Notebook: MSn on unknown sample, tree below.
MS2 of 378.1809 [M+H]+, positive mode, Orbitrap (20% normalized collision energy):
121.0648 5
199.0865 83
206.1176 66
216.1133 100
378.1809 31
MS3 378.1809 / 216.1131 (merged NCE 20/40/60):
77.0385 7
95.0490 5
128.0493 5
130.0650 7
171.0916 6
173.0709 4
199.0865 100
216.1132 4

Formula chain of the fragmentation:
C22H24N3O3+, minus C10H10O2 gives C12H14N3O+
Molecular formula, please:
C22H23N3O3
In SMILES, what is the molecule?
c1(=O)ccc(-c2ccccc2)nn1CCNC(=O)CCc1ccc(OC)cc1
